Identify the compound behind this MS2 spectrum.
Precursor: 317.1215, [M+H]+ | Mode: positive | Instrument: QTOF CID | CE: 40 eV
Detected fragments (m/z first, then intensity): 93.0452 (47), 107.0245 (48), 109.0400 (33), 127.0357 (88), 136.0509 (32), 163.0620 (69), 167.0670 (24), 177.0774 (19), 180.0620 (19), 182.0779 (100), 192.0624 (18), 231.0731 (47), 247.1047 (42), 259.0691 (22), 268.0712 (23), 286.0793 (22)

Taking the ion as [M+H]+, the neutral mass is 317.1215 - 1.0073 = 316.1142 Da.
55 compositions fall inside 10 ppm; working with C16H14F2N4O (+2.1 ppm; RDBE 11).
Major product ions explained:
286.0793 C15H10F2N3O+, loss of CH5N
182.0779 C10H10F2N+, loss of C6H5N3O
180.0620 C10H8F2N+, loss of C6H7N3O
177.0774 C8H9N4O+, loss of C8H6F2
167.0670 C10H9F2+, loss of C6H6N4O
163.0620 C7H7N4O+, loss of C9H8F2
136.0509 C6H6N3O+, loss of C10H9F2N
127.0357 C7H5F2+, loss of C9H10N4O
The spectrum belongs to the C16H14F2N4O compound Cc1noc2ncnc(N3CCC(c4c(F)cccc4F)C3)c12.
